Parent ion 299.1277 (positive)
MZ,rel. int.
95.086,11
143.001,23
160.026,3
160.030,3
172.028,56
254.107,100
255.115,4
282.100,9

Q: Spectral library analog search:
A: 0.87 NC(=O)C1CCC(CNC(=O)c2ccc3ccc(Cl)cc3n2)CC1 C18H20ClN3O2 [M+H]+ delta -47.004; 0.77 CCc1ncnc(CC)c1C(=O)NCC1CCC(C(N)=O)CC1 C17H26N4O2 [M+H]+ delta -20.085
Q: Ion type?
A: [M+H]+
Q: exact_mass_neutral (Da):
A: 298.1197
Q: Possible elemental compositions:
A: C9H20FN4O4P (-0.7 ppm), C13H19ClN4O2 (+2.6 ppm), C13H27ClOS2 (+4.2 ppm), C8H20Cl2N8 (+5.5 ppm); 36 CHNOPSFCl formulas within 10 ppm
Q: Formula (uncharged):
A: C13H19ClN4O2
Q: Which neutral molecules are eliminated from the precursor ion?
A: CH3NO (formamide (or NH3 + CO)) to 254.107
Q: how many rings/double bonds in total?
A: 6
Q: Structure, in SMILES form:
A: Cn1ncc(Cl)c1C(=O)NCC1CCC(C(N)=O)CC1
Q: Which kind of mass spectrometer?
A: Bruker timsTOF Pro 2
Q: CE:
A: 20 eV
Q: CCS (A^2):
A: 197.8
